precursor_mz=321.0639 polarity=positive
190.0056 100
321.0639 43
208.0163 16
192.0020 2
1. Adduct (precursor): [M+H]+
2. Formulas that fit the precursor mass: C15H13ClN2O4 (+0.7 ppm), C7H18FN4O3PS2 (+7.6 ppm), C8H18ClN2O7P (+8.1 ppm); 87 CHNOPSFCl formulas within 10 ppm
3. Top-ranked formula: C15H13ClN2O4
4. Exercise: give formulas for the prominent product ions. 190.0056 C10H5ClNO+
5. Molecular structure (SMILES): O=C(O)C1CN(C(=O)c2ccc(Cl)c3cccnc23)CCO1
6. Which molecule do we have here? 4-(5-chloroquinoline-8-carbonyl)morpholine-2-carboxylic acid
7. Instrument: Bruker timsTOF Pro 2
8. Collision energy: 20 eV
9. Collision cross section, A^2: 165.2
